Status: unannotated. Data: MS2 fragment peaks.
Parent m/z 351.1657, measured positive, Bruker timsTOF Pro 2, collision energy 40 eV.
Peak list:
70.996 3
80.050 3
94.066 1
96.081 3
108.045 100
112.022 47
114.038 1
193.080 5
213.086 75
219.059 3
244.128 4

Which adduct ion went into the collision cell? [M+H]+. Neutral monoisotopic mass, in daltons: 350.1577. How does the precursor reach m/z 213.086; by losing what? C7H10N2O. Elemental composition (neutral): C17H23FN4OS. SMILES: Cc1nc(CN2CC(F)CC2CN(C)C(=O)c2cc[nH]c2C)cs1.
